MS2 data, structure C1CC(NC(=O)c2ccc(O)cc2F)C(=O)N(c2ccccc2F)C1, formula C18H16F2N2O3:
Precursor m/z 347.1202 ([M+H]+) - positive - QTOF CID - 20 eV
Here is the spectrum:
Abundant: m/z 209.1092 347.1206 [C18H17F2N2O3+]
Less abundant: m/z 139.0195 [C7H4FO2+] 329.1100 [C18H15F2N2O2+] 164.0877
Ion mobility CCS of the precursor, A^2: 177.4
